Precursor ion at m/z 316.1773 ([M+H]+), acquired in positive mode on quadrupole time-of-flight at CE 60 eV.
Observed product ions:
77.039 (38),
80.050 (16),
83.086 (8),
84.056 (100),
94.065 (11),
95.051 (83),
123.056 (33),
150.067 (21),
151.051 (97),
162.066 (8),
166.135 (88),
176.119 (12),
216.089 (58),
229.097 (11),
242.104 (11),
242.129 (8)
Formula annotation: C16H21N5O2
Which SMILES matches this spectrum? Cc1n[nH]c(=O)c(C(=O)Nc2cc(C3CCCCC3)[nH]n2)c1C
